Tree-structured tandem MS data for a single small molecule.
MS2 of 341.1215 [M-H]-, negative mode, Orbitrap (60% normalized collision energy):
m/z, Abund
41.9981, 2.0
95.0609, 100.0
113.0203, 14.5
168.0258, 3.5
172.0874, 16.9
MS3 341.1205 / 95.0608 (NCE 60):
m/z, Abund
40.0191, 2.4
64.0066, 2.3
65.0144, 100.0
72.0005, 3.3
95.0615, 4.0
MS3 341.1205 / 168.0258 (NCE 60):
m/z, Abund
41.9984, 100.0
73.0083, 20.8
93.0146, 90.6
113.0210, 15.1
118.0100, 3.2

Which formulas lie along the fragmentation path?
C18H15F2N4O-, minus C13H8F2N2O gives C5H7N2-
Formula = C18H16F2N4O
Name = N-[(3,5-DIFLUOROPHENYL)METHYL]-6-(3,5-DIMETHYL-1H-PYRAZOL-1-YL)PYRIDINE-3-CARBOXAMIDE
Smiles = Cc1cc(C)n(-c2ccc(C(=O)NCc3cc(F)cc(F)c3)cn2)n1
